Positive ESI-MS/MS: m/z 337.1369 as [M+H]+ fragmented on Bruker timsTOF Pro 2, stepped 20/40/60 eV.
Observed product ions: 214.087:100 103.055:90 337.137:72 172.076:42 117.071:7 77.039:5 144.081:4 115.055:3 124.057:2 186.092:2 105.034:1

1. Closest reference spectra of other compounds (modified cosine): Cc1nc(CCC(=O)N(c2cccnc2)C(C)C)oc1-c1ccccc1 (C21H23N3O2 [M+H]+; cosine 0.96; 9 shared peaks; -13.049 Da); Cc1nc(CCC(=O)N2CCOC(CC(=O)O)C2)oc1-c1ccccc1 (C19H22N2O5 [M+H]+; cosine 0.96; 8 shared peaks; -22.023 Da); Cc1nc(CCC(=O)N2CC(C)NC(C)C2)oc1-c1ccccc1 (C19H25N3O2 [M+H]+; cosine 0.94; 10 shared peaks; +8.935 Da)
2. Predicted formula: C17H18F2N2O3
3. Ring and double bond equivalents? 9
4. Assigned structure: Cc1nc(CCC(=O)N2CC(O)(C(F)F)C2)oc1-c1ccccc1
5. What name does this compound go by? 1-[3-(difluoromethyl)-3-hydroxyazetidin-1-yl]-3-(4-methyl-5-phenyl-1,3-oxazol-2-yl)propan-1-one
